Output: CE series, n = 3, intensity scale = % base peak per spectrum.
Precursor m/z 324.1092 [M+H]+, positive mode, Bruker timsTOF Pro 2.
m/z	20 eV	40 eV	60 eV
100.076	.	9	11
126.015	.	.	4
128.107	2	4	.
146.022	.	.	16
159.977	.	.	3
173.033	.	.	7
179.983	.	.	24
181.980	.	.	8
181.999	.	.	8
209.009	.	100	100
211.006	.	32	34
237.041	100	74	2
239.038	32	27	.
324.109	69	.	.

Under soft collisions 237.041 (C9H9ClF3N2+) leads; under hard collisions 209.009 (C7H5ClF3N2+) leads.
- Fragment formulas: 237.041 C9H9ClF3N2+; 209.009 C7H5ClF3N2+; 179.983 C6H2ClF3N+; 146.022 C6H3F3N+; 100.076 C5H10NO+
- Assigned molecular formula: C13H17ClF3N3O
- Any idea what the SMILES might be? FC(F)(F)c1cnc(NCCCN2CCOCC2)c(Cl)c1
